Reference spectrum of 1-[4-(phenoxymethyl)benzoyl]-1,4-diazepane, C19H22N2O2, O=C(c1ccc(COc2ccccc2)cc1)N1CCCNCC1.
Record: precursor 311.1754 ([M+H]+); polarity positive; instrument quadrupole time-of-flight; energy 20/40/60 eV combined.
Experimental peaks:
89.039/18
90.047/79
99.092/2
118.042/100
155.086/3
175.100/4
183.081/5
211.076/69
268.133/9
311.176/51
